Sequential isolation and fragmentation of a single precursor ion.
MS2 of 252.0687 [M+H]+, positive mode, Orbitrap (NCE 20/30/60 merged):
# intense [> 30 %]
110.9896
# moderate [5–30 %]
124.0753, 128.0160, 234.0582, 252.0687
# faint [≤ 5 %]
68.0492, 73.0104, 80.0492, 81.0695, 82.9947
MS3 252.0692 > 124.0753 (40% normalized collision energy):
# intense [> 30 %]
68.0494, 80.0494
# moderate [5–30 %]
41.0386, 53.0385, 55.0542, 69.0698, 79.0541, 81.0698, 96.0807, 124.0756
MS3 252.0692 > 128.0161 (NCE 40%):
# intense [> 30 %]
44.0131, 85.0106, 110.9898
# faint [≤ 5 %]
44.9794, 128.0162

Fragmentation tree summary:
C12H14NO3S+ -(C5H4O2S)-> C7H10NO+
C12H14NO3S+ -(C7H8O2)-> C5H6NOS+
Write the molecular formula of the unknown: C12H13NO3S
Proposed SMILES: C1(C(=O)O)CC2CCC1N2C(=O)c1ccsc1
